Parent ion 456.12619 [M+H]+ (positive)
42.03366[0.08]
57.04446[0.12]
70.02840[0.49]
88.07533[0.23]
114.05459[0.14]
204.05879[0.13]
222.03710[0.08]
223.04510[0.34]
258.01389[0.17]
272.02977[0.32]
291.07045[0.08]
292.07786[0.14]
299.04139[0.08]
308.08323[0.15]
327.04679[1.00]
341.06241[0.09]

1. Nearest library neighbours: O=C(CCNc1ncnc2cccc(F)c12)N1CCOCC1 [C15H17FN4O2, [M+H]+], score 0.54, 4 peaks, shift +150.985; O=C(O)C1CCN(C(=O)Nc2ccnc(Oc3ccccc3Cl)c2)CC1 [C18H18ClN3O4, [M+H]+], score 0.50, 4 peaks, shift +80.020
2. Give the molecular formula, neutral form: C22H22ClN5O2S
3. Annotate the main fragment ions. 327.04679 C16H12ClN4S+, 272.02977 C15H11ClNS+, 258.01389 C14H9ClNS+, 223.04510 C14H9NS+, 204.05879 C10H10N3S+, 114.05459 C5H8NO2+, 88.07533 C4H10NO+, 70.02840 C3H4NO+
4. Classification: Organoheterocyclic compounds > Thienodiazepines
5. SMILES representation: Clc1ccccc1C1=NCc2nnc(C)n2-c2sc(CCC(=O)N3CCOCC3)cc21
6. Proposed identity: Apafant
7. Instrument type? Orbitrap ID-X
8. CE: NCE 60
